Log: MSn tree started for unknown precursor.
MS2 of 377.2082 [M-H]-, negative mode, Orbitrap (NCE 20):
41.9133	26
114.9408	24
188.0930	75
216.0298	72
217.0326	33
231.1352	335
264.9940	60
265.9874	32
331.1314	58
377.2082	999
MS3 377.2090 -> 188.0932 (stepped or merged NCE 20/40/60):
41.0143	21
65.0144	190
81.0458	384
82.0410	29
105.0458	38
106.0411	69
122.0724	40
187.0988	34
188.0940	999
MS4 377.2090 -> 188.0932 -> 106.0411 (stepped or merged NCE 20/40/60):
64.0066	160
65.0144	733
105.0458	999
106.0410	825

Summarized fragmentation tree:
C21H25N6O- -(C12H15NO)-> C9H10N5- -(C4H6N2)-> C5H4N3-
1. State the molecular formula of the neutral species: C21H26N6O
2. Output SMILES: Cc1nc(NCCNC(=O)CCCc2ccccc2)cc(-n2ccnc2C)n1
